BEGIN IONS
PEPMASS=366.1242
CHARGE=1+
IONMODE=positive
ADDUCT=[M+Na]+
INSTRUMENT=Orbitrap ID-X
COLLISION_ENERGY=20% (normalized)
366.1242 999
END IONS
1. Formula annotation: C18H21N3O2S
